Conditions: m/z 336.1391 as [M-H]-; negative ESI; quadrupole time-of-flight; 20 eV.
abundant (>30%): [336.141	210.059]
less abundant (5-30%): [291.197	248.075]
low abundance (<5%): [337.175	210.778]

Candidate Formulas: C16H23N3O3S (+1.1 ppm), C13H21F6NO2 (-3.8 ppm), C13H22ClF2N5O (-5.1 ppm), C14H22F3N3OS (+8.3 ppm); 46 CHNOPSFCl formulas within 10 ppm
Formula: C16H23N3O3S
Fragments: 210.059 C10H12NO2S-
Groups: sulfonamide; benzene ring
Smiles: Cc1ccc(S(=O)(=O)NC(C)c2nc(C(C)(C)C)no2)cc1C
